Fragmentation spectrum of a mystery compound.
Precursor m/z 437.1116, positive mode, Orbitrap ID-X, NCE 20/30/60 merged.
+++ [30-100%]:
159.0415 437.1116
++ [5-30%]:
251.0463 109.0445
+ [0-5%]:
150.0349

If [M+H]+ is correct, the neutral compound is 437.1116 - 1.0073 = 436.1043 Da.
formula_candidates=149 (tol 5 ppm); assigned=C21H16F4N2O4; error=-0.7 ppm; rdbe=13
Going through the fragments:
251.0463 C11H8FN2O4+, loss of C10H9F3
159.0415 C8H6F3+, loss of C13H11FN2O4
109.0445 C7H6F+, loss of C14H11F3N2O4; fluorobenzyl
Give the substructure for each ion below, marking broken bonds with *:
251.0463 *OC(=O)c1nn(-c2ccc(F)cc2)c(=O)cc1O*
159.0415 *Cc1cccc(C(F)(F)F)c1
Structure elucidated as c1(C(=O)OCC)nn(-c2ccc(F)cc2)c(=O)cc1OCc1cccc(C(F)(F)F)c1; its formula is C21H16F4N2O4.
